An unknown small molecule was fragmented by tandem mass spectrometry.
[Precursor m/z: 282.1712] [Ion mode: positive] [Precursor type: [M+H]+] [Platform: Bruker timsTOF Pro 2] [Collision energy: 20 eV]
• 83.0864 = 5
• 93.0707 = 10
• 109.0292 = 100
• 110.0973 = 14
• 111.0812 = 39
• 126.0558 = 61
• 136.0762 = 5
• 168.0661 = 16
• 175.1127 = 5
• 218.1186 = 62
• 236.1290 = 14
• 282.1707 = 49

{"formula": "C15H23NO4", "smiles": "CCOC1CC(CO)(NC(=O)c2occc2C)C1(C)C"}
